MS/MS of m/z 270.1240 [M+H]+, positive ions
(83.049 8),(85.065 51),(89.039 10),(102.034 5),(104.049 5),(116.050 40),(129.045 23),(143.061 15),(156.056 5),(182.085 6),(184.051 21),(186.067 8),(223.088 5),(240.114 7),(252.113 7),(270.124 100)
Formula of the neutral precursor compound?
C15H15N3O2
Exercise: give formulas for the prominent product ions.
186.067 C10H8N3O+, 184.051 C10H6N3O+, 116.050 C8H6N+, 85.065 C5H9O+, 83.049 C5H7O+
Total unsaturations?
10
Can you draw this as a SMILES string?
CC1(c2nc(-c3cccc4[nH]ccc34)no2)CCOC1
Instrument:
Bruker timsTOF Pro 2
Energy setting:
stepped 20/40/60 eV
Collision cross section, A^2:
160.3
